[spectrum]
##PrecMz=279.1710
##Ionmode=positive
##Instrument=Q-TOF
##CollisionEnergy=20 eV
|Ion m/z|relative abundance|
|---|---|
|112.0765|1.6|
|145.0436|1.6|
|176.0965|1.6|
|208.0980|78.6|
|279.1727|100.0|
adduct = [M+H]+
neutral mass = 278.1630
formula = C15H22N2O3
precursor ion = C15H23N2O3+
fragments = 208.0980 C11H14NO3+
rdbe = 6
groups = amide; methoxy; tertiary amine; pyrrolidine; furan
smiles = COC1CC(CN2CCCC2)N(C(=O)c2ccco2)C1
